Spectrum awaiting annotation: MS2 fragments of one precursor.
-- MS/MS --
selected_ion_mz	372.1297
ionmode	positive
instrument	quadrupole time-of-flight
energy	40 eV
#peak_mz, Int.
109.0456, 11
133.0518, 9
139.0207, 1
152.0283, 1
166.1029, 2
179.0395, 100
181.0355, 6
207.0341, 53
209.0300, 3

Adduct [M+H]+ -> M = 372.1297 - 1.0073 = 371.1224 Da
Of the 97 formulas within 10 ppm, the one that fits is C18H18FN5OS (+2.2 ppm, RDBE 12).
So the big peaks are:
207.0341 C8H7N4OS+, loss of C10H12FN
181.0355 C9H8FNS+, loss of C9H11N4O
109.0456 C7H6F+, loss of C11H13N5OS; fluorobenzyl
Result: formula C18H18FN5OS, SMILES c1(F)ccccc1CN(C(=O)CSc1ncnc2c1cnn2C)C1CC1
